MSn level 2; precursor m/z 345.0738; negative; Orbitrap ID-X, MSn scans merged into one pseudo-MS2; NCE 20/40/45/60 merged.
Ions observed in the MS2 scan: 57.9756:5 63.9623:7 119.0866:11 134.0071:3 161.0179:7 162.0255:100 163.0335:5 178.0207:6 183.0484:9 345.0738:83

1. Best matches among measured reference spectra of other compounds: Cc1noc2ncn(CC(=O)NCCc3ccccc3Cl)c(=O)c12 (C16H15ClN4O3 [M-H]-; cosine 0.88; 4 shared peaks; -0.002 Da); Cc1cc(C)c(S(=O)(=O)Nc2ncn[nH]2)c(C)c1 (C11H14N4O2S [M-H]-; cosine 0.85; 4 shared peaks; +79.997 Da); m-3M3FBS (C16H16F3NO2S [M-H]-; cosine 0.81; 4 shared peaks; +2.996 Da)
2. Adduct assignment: [M-H]-
3. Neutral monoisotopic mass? 346.0810
4. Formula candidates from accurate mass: C10H20Cl2N4O5 (0.0 ppm), C17H18N2O2S2 (+0.3 ppm), C16H14N2O7 (+2.8 ppm), C14H11FN6O4 (-4.3 ppm); 55 CHNOPSFCl formulas within 5 ppm
5. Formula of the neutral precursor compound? C17H18N2O2S2
6. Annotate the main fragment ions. 183.0484 C9H11O2S-, 163.0335 C8H7N2S-, 162.0255 C8H6N2S-, 161.0179 C8H5N2S-, 134.0071 C7H4NS-, 119.0866 C9H11-, 63.9623 O2S-
7. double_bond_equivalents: 10
8. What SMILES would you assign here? Cc1cc(C)c(S(=O)(=O)Nc2nc3c(C)cccc3s2)c(C)c1
